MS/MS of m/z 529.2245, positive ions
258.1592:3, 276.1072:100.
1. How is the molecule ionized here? [2M+Na]+
2. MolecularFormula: C10H15N5O3
3. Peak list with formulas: 276.1072 C10H15N5NaO3+
4. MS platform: Bruker timsTOF Pro 2
5. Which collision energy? 40 eV
6. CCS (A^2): 268.0
